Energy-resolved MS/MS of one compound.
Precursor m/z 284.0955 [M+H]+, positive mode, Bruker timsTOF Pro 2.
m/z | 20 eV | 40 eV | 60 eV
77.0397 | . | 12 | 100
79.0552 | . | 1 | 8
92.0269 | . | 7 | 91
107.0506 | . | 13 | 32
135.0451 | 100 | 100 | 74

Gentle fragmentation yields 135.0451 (C8H7O2+) as the main ion, while stronger fragmentation makes 77.0397 (C6H5+) the main ion.
Question: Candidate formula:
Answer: C13H17NO4S
Question: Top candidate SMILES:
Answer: COc1ccc(C(=O)NC(CCSC)C(=O)O)cc1
